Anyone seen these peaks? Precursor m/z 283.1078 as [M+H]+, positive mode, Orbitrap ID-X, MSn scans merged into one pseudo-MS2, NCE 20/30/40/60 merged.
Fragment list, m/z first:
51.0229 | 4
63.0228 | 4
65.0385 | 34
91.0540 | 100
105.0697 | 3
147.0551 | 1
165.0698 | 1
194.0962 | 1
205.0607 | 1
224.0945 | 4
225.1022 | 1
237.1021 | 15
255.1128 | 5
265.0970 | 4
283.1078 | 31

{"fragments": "265.0970 C16H13N2O2+; 255.1128 C15H15N2O2+; 237.1021 C15H13N2O+; 224.0945 C14H12N2O+; 91.0540 C7H7+", "neutral_losses": "H2O (water) to 265.0970; CO (carbon monoxide) to 255.1128; CH2O2 (formic acid (or H2O + CO)) to 237.1021", "diagnostic_ions": "91.0540 = benzyl/tropylium", "formula": "C16H14N2O3", "rdbe": "11", "smiles": "O=C(O)COc1nn(Cc2ccccc2)c2ccccc12", "name": "bendazac"}
